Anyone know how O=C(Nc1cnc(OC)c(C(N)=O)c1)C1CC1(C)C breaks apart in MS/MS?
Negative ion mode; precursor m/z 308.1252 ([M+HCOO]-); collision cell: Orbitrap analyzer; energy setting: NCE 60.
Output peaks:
**>30%** 151.0381 [C6H5N3O2-] / 44.9977
**5-30%** 178.0246
